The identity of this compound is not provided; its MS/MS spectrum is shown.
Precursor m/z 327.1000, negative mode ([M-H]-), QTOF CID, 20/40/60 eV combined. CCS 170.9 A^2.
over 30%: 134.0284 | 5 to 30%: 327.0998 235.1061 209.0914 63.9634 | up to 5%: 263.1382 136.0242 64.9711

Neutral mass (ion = [M-H]-): 327.1000 + 1.0073 = 328.1073 Da.
There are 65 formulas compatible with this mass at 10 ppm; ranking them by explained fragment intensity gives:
C13H23F2O3PS -0.3 ppm, 100%
C12H19F3N2O3S +1.3 ppm, 100%
C10H16N8O3S +2.0 ppm, 100%
C9H20N4O7S +6.1 ppm, 100%
C14H20N2O5S -6.1 ppm, 100%
No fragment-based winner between C12H19F3N2O3S and C10H16N8O3S; C12H19F3N2O3S is assigned (+1.3 ppm, RDBE 3).
My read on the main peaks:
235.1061 C10H14F3N2O-, loss of C2H4O2S
209.0914 C8H12F3N2O-, loss of C4H6O2S
134.0284 C4H8NO2S-, loss of C8H10F3NO
63.9634 O2S-, loss of C12H18F3N2O
Fragments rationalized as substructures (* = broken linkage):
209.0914 *N(*)C(=O)NC1CCCC(C(F)(F)F)C1
134.0284 *N1CCS(=O)(=O)CC1
The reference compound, C1CCC(C(F)(F)F)CC1NC(=O)N1CCS(=O)(=O)CC1, has the formula C12H19F3N2O3S.
